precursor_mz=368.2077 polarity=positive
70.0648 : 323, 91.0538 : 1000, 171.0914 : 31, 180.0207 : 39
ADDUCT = [M+H]+
CANDIDATE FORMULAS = C16H30FNO7 (-0.6 ppm), C12H26F5N5O2 (-0.7 ppm), C20H25N5O2 (-1.1 ppm), C17H26FN5O3 (-4.2 ppm); 18 CHNOPSFCl formulas within 5 ppm
FORMULA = C20H25N5O2
FRAGMENTS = 171.0914 C11H11N2+; 91.0538 C7H7+; 70.0648 C4H8N+
DIAGNOSTIC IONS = 91.0538 = benzyl/tropylium; 70.0648 = pyrrolinium (proline/pyrrolidine immonium)
SMILES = n1cc(CNC(=O)N2CCCC2C(=O)NC2CC2)cn1Cc1ccccc1
INSTRUMENT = Orbitrap ID-X
COLLISION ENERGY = NCE 60%
